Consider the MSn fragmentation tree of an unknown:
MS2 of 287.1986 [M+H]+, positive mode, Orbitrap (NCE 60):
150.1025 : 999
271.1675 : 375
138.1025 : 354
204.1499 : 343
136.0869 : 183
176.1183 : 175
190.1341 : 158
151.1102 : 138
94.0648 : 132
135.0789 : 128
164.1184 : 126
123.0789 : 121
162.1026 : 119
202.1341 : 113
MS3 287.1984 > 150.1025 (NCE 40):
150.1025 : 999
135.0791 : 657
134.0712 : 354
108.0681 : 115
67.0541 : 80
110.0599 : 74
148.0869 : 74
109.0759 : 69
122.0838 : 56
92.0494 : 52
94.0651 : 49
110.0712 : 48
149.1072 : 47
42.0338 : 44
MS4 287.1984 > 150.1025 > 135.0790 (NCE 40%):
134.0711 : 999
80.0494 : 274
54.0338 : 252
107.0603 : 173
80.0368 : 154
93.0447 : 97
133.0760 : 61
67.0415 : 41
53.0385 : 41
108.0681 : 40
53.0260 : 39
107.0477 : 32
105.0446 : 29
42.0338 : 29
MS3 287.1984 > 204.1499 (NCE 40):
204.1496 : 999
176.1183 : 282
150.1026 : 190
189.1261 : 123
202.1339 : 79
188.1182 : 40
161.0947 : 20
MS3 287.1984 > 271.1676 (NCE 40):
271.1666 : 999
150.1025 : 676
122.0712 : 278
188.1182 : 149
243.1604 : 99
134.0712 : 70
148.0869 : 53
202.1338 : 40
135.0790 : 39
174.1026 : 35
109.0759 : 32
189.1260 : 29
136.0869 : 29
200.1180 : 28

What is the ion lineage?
C15H23N6+ -(C7H11N3)-> C8H12N3+ -(CH3)-> C7H9N3+
C15H23N6+ -(C3H5N3)-> C12H18N3+
C15H23N6+ -(CH4)-> C14H19N6+
Question: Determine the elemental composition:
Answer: C15H22N6
Question: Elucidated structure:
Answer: c1(C)nc(C2CCCN(c3cc(C(C)C)ncn3)C2)n[nH]1
